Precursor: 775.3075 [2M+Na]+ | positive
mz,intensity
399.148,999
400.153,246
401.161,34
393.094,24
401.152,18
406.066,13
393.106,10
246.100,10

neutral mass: 376.1587
formula: C23H21FN2O2
fragments: 399.148 C23H21FN2NaO2+
instrument: Bruker timsTOF Pro 2
collision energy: 40 eV
ccs: 270.8
